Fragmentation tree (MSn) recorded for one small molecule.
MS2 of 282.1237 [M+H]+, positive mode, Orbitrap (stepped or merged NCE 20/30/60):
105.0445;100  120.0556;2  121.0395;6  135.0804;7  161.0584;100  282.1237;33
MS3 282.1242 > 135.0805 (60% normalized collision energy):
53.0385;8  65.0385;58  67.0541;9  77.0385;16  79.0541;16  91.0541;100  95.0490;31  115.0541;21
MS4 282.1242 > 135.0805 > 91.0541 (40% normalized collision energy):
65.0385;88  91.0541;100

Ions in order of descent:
C16H16N3O2+ -(C7H5N3O)-> C9H11O+ -(C2H4O)-> C7H7+
Which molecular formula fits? C16H15N3O2. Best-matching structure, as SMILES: Cc1cc(C)cc(OCc2nc(-c3cccnc3)no2)c1.
